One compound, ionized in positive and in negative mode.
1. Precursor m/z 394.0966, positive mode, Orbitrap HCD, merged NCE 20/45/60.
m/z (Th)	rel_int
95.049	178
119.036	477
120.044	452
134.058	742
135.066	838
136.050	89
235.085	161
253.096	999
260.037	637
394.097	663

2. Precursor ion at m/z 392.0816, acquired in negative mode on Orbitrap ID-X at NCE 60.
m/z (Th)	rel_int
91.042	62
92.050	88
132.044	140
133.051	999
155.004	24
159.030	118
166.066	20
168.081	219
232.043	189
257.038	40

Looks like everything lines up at 393.0893 from 394.0966 as [M+H]+; 393.0889 from 392.0816 as [M-H]- neutral.
Identify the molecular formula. C19H15N5O3S. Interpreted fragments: from the [M+H]+ precursor, 260.037 C13H10NO3S+; 135.066 C6H7N4+; 134.058 C6H6N4+; 120.044 C7H6NO+. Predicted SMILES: O=C(Nc1nc2ccncc2[nH]1)c1ccc(NS(=O)(=O)c2ccccc2)cc1.
